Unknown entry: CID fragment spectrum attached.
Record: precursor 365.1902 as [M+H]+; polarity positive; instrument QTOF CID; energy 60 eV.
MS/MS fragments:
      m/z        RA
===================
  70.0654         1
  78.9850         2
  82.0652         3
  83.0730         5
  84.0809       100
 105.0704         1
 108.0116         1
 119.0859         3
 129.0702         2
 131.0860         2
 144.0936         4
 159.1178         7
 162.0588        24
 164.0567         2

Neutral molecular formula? C19H28N2O3S. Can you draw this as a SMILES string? Cc1cc(C)cc(C2CCN(C(=O)C3CCCCN3S(C)(=O)=O)C2)c1.
